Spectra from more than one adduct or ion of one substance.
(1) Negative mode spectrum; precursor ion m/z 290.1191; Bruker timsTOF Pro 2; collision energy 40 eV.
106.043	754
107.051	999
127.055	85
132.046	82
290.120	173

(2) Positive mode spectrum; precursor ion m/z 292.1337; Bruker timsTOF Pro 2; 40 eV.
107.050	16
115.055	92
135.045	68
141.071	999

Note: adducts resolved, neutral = 291.1264 from 290.1191 as [M-H]-, 291.1264 from 292.1337 as [M+H]+.
Q: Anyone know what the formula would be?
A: C19H17NO2
Q: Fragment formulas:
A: from the [M+H]+ precursor, 141.071 C11H9+; 135.045 C8H7O2+
Q: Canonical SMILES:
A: Cc1ccc(C(=O)NCc2ccc3ccccc3c2)cc1O
